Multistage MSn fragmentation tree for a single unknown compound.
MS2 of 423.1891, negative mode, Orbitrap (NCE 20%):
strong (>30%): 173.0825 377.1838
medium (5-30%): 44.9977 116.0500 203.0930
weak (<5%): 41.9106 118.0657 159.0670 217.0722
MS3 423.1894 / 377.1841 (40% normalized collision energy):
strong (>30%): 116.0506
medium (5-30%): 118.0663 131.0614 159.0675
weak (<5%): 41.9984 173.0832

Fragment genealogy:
C20H23N8O3-, minus CH2O2 gives C19H21N8O-
Determine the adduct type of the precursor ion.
[M+HCOO]-
Empirical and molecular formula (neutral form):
C19H22N8O
Proposed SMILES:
Cc1ccc(-c2nnn(CC(=O)NC3CCCN(c4cccnn4)C3)n2)cc1
Compound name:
2-[5-(4-methylphenyl)-2H-1,2,3,4-tetrazol-2-yl]-N-[1-(pyridazin-3-yl)piperidin-3-yl]acetamide
